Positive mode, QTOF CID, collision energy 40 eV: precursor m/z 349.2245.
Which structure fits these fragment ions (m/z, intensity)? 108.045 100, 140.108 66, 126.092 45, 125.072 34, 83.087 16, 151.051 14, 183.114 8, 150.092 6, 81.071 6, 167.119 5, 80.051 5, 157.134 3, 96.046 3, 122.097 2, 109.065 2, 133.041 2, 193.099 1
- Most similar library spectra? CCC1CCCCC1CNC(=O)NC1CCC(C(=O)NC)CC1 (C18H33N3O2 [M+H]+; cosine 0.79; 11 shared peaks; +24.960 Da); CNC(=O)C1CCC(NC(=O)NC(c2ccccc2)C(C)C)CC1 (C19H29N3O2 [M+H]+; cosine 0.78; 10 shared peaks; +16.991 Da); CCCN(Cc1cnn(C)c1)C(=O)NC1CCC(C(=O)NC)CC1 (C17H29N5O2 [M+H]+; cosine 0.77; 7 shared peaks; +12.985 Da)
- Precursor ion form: [M+H]+
- Which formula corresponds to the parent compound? C18H28N4O3
- Peak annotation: 140.108 C8H14NO+; 126.092 C7H12NO+; 125.072 C6H9N2O+; 108.045 C6H6NO+; 83.087 C6H11+
- Predicted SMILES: CCCOc1ccc(CNC(=O)NC2CCC(C(=O)NC)CC2)cn1
- Compound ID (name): N-methyl-4-({[(6-propoxypyridin-3-yl)methyl]carbamoyl}amino)cyclohexane-1-carboxamide
